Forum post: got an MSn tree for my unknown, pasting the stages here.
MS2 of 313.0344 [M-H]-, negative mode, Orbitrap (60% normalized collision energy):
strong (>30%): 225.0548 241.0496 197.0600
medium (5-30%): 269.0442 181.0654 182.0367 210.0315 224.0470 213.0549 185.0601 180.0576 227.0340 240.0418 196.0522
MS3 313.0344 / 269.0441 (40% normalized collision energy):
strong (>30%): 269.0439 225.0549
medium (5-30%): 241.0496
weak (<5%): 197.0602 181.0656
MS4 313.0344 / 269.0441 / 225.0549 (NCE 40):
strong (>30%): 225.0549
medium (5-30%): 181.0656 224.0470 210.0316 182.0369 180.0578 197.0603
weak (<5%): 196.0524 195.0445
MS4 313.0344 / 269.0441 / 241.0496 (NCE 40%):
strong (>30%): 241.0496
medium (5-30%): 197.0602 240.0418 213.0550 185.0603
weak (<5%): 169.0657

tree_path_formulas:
C16H9O7-, minus CO2 gives C15H9O5-, minus CO2 gives C14H9O3-
C16H9O7-, minus CO2 gives C15H9O5-, minus CO gives C14H9O4-
Proposed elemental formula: C16H10O7. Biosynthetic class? Polyketides; Polycyclic aromatic polyketides. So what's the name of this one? Endocrocin. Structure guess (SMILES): c1c(O)cc2c(c1O)C(=O)c1c(cc(C)c(C(=O)O)c1O)C2=O.
